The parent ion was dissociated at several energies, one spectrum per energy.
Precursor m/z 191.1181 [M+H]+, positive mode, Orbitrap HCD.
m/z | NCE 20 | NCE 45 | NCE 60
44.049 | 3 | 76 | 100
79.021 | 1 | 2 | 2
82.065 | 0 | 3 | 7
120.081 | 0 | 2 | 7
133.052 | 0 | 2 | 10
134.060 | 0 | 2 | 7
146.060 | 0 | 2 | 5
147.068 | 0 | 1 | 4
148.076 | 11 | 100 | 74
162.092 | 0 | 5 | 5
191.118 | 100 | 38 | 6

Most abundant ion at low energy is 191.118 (C11H15N2O+); at high energy it is 44.049 (C2H6N+).
1. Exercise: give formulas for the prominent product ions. 148.076 C9H10NO+; 133.052 C8H7NO+; 44.049 C2H6N+
2. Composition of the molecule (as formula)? C11H14N2O
3. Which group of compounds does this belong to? Alkaloids and derivatives > Lupin alkaloids > Cytisine and derivatives
4. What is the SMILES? O=c1cccc2n1CC1CNCC2C1
5. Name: Cytisine
